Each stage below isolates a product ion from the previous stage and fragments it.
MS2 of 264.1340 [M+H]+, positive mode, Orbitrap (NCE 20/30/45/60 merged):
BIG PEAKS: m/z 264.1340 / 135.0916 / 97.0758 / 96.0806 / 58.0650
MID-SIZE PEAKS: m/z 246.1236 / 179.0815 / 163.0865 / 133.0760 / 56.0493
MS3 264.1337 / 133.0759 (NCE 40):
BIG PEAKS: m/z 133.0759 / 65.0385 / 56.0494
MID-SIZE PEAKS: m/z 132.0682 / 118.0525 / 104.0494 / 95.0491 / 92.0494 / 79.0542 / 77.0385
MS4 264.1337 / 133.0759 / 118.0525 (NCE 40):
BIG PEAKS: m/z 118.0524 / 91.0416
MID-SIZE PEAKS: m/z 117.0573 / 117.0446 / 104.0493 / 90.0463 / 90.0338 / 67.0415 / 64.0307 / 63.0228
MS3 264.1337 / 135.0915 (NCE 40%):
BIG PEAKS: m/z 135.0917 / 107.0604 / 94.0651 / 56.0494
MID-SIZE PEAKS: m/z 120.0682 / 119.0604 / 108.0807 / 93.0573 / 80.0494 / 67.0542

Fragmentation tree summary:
C13H18N3O3+, minus C5H9NO3 gives C8H9N2+, minus CH3 gives C7H6N2+
C13H18N3O3+, minus C5H7NO3 gives C8H11N2+
Q: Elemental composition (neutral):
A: C13H17N3O3
Q: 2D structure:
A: Cc1c(C2C(C(=O)O)CC(=O)N2C2CC2)cnn1C
